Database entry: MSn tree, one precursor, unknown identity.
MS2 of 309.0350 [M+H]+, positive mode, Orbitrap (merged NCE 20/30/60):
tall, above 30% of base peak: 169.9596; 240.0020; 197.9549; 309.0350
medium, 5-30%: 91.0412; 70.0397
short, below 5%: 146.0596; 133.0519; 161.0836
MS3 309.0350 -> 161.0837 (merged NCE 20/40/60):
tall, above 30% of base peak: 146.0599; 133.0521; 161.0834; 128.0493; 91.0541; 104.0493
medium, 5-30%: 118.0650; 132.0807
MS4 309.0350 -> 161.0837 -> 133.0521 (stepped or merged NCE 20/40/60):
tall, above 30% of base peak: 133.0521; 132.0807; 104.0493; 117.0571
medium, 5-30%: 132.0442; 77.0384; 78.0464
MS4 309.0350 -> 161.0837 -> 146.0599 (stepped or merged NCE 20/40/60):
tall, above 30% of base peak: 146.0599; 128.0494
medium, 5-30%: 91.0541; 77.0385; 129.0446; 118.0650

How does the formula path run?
C12H14BrN4O+ -(C2H3BrN3)-> C10H11NO+ -(C2H4)-> C8H7NO+
C12H14BrN4O+ -(C2H3BrN3)-> C10H11NO+ -(CH3)-> C9H8NO+
From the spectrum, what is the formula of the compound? C12H13BrN4O
Assigned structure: CC(Cn1cncn1)C(=O)Nc1ccc(Br)cc1
